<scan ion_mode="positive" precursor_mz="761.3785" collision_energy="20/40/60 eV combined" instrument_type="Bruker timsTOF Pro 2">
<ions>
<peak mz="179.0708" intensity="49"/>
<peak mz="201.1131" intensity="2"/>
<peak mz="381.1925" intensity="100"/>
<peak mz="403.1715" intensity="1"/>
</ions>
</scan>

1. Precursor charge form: [2M+H]+
2. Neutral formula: C21H24N4O3
3. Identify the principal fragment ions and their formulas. 381.1925 C21H25N4O3+; 179.0708 C10H11O3+
4. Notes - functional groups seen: amide; methoxy; benzene ring; pyridine; piperidine
5. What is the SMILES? O(C)c1cc(C(=O)N2CCC(c3nnc4ccccn34)CC2)cc(OC)c1C
6. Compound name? 1-(3,5-dimethoxy-4-methylbenzoyl)-4-{[1,2,4]triazolo[4,3-a]pyridin-3-yl}piperidine
